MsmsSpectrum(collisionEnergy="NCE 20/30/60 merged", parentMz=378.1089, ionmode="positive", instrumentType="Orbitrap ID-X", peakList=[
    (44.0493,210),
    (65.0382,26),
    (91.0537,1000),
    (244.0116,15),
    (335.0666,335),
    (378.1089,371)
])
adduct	[M+H]+
neutral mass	377.1020
candidate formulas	C13H29ClNO3PS2 (+0.3 ppm), C21H19N3S2 (-1.1 ppm), C21H11N7O (-2.3 ppm), C16H19F3NO4P (+3.3 ppm), C15H24ClN3O2S2 (+4.7 ppm); 63 CHNOPSFCl formulas within 5 ppm
formula	C21H19N3S2
fragments	335.0666 C19H15N2S2+, 91.0537 C7H7+, 44.0493 C2H6N+
diagnostic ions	91.0537 = benzyl/tropylium
smiles	c1(C#N)c(SCc2ccccc2)nc2c(c1-c1cccs1)CN(C)CC2
